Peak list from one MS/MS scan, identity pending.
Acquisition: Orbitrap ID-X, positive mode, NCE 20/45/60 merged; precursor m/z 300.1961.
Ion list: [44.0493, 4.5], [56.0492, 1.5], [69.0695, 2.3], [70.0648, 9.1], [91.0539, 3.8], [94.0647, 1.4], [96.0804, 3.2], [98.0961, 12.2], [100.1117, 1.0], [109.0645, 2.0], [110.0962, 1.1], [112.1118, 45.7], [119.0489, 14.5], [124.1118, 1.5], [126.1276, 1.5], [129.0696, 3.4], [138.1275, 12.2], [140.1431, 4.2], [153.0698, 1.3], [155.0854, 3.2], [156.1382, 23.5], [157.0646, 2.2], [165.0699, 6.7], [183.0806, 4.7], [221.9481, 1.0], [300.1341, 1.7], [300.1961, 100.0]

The [M+H]+ assignment implies a neutral mass of 300.1961 - 1.0073 = 299.1888 Da.
5 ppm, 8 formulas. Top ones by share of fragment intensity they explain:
C10H27FN5O2P +0.6 ppm, 74%
C19H25NO2 +1.0 ppm, 95%
C9H23F2N7O2 +2.3 ppm, 66%
C16H26FNO3 -2.8 ppm, 78%
C14H26ClN5 +3.8 ppm, 65%
Preferred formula C19H25NO2 -- +1.0 ppm, RDBE 8, strongest fragment support.
Fragment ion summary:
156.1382 C9H18NO+, loss of C10H8O
138.1275 C9H16N+, loss of C10H10O2
112.1118 C7H14N+, loss of C12H12O2
98.0961 C6H12N+, loss of C13H14O2
70.0648 C4H8N+, loss of C15H18O2
What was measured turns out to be CC1CCN(CC(O)COc2ccc3ccccc3c2)CC1, i.e. C19H25NO2.
